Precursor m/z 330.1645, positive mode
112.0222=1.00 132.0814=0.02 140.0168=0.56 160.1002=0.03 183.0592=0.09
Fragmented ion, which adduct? [M+H]+. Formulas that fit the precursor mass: C16H28NO2PS (-1.9 ppm), C12H22F3N3O4 (+3.0 ppm), C18H23N3OS (+3.2 ppm), C12H25F2N3O3S (-3.8 ppm); 40 CHNOPSFCl formulas within 10 ppm. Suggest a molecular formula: C18H23N3OS. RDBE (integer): 9. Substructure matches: amide; aniline nitrogen; benzene ring; piperazine; thiazole. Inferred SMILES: CCc1ncc(C(=O)N2CCN(c3ccccc3)CC2CC)s1. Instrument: Bruker timsTOF Pro 2. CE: 40 eV. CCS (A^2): 184.0.
